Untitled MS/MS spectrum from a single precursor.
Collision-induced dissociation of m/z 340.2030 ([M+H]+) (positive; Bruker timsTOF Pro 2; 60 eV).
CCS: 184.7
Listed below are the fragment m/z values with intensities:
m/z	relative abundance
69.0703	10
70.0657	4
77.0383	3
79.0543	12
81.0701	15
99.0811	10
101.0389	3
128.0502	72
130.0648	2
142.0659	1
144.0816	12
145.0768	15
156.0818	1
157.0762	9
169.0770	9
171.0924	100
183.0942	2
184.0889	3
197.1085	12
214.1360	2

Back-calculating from [M+H]+, 340.2030 - 1.0073 yields a neutral mass of 339.1957 Da.
Within 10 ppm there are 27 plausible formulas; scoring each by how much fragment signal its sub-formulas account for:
C13H25N9S +1.1 ppm, 83%
C20H25N3O2 +3.1 ppm, 95%
C15H23F2N7 -7.6 ppm, 86%
C13H22FN9O +7.6 ppm, 91%
C20H25N3O2 accounts for the largest share of fragment intensity and is selected (+3.1 ppm, RDBE 10).
Product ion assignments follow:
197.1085 C13H13N2+, loss of C7H13NO2
171.0924 C11H11N2+, loss of C9H15NO2
145.0768 C9H9N2+, loss of C11H17NO2
144.0816 C10H10N+, loss of C10H16N2O2
128.0502 C9H6N+, loss of C11H20N2O2
81.0701 C6H9+, loss of C14H17N3O2
79.0543 C6H7+, loss of C14H19N3O2
Parts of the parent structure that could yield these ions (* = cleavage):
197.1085 *CCN(CC*)c1ccc2ccccc2n1
145.0768 *N(*)c1ccc2ccccc2n1
128.0502 *c1ccc2ccccc2n1
Best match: C1CN(c2ccc3ccccc3n2)CCN1C(=O)C1CCOCC1C [C20H25N3O2]
